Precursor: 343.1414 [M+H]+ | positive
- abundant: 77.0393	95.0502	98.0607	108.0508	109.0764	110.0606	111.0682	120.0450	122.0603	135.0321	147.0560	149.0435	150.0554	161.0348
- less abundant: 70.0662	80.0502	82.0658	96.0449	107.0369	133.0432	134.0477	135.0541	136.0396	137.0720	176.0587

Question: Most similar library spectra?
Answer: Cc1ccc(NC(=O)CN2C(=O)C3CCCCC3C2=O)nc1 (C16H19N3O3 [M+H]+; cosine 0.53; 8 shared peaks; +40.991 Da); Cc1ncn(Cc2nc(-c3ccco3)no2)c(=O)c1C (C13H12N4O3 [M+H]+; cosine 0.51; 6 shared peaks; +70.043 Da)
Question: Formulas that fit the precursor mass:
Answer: C10H15F5N8 (+0.4 ppm), C9H20ClFN8O3 (+3.0 ppm), C17H18N4O4 (+3.9 ppm), C9H20ClF5N6 (-4.9 ppm), C11H27N4O2PS2 (+8.2 ppm); 66 CHNOPSFCl formulas within 10 ppm
Question: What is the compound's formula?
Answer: C17H18N4O4
Question: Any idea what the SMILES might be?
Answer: COc1ccc(-c2noc(Cn3cnc(C)c(C)c3=O)n2)c(OC)c1
Question: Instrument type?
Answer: Bruker timsTOF Pro 2
Question: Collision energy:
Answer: 60 eV
Question: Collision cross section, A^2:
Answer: 189.8
